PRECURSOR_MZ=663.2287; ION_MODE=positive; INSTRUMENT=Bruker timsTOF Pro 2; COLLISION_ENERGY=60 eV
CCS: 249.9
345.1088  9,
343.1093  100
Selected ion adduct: [2M+Na]+
From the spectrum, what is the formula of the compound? C16H20N2O3S
Structure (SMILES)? O=c1sc(C)c(C)n1CCC(=O)NCc1cccc(OC)c1
